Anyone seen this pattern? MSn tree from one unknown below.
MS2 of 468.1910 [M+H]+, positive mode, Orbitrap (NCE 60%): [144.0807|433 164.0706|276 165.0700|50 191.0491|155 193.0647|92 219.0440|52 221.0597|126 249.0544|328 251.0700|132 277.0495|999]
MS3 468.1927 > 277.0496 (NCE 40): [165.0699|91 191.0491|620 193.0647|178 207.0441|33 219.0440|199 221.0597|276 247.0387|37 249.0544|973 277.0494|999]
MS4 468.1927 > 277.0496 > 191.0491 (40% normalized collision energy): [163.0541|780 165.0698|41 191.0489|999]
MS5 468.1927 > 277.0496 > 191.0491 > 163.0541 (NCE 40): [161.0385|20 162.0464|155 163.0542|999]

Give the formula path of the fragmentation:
C28H26N3O4+ -(C11H17N3)-> C17H9O4+
Formula: C28H25N3O4
Smiles: CN1C(=O)c2ccccc2C(C(=O)NCCc2c[nH]c3ccccc23)C1c1ccc2c(c1)OCO2
